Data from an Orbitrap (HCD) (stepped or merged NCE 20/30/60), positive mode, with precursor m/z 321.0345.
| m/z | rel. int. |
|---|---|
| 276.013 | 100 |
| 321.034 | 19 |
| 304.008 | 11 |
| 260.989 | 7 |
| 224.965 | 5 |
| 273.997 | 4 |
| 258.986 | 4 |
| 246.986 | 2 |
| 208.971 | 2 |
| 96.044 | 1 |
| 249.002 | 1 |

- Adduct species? [M+H]+
- Composition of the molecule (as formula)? C13H13BrN4O
- What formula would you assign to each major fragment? 304.008 C13H11BrN3O+, 276.013 C12H11BrN3+, 273.997 C12H9BrN3+, 258.986 C12H8BrN2+
- Neutral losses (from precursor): H3N (ammonia) to 304.008, CH3NO (formamide (or NH3 + CO)) to 276.013
- Structural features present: amide, benzene ring, pyrrolidine, pyrimidine, aryl bromide
- Structure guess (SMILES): NC(=O)C1CCCN1c1ncc2cc(Br)ccc2n1
